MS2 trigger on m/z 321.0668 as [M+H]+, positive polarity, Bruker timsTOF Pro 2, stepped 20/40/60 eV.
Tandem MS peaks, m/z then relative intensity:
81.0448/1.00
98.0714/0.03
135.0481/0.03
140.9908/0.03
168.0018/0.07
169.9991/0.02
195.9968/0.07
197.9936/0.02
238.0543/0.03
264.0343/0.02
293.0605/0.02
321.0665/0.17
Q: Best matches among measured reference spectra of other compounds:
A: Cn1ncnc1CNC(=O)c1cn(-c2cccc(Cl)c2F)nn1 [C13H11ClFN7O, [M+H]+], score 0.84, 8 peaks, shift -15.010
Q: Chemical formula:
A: C13H10ClFN6O
Q: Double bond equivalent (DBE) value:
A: 11
Q: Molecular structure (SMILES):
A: O=C(NCc1ncc[nH]1)c1cn(-c2cccc(Cl)c2F)nn1
